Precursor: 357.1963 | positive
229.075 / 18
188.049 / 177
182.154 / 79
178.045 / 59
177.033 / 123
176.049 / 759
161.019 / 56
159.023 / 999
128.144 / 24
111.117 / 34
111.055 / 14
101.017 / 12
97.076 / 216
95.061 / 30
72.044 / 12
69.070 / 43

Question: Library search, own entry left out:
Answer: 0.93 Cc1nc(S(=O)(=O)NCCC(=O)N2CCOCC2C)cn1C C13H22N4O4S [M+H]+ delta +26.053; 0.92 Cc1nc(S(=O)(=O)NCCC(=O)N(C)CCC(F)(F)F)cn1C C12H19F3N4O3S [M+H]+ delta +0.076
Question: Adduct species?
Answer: [M+H]+
Question: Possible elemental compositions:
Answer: C16H25F5N2O (+0.9 ppm), C18H29ClF4 (-1.0 ppm), C16H34ClO4P (+2.0 ppm), C16H28N4O3S (+2.3 ppm), C13H30Cl2N6O (+9.0 ppm); 49 CHNOPSFCl formulas within 10 ppm
Question: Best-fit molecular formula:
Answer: C16H28N4O3S
Question: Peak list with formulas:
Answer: 182.154 C11H20NO+; 97.076 C5H9N2+; 69.070 C5H9+
Question: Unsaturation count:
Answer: 5
Question: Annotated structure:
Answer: Cc1nc(S(=O)(=O)NCCC(=O)NCCC2CCCCC2)cn1C
Question: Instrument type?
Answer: Bruker timsTOF Pro 2
Question: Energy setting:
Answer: 40 eV
Question: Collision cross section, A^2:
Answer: 190.4
